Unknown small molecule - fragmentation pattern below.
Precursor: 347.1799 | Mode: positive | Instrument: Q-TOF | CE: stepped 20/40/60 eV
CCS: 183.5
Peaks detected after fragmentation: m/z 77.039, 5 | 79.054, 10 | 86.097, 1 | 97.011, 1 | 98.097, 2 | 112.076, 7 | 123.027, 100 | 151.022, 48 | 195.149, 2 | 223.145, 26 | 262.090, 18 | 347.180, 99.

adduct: [M+H]+
formula: C19H26N2O2S
smiles: O=C(c1sccc1C1CC1)N1CCC(C(=O)N2CCCCC2)CC1
name: 1-(3-cyclopropylthiophene-2-carbonyl)-4-(piperidine-1-carbonyl)piperidine
